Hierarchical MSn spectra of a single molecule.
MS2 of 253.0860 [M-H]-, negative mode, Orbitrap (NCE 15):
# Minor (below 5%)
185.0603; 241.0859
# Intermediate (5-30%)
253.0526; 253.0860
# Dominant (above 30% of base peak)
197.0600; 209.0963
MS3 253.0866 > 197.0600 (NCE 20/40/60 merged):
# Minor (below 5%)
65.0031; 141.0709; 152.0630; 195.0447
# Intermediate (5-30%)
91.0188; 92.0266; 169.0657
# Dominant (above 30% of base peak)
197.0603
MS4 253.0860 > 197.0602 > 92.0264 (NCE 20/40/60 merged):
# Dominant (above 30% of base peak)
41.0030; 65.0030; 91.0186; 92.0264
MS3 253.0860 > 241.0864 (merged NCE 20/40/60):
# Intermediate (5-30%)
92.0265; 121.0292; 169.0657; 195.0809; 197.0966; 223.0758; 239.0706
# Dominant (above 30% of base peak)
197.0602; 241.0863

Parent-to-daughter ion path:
C16H13O3- -(C3H4O)-> C13H9O2-
C16H13O3- -(C)-> C15H13O3-
Give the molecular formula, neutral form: C16H14O3. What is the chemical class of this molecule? Benzene and substituted derivatives / Benzophenones. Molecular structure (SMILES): CC(C(=O)O)c1cccc(C(=O)c2ccccc2)c1. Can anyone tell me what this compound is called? Dexketoprofen.
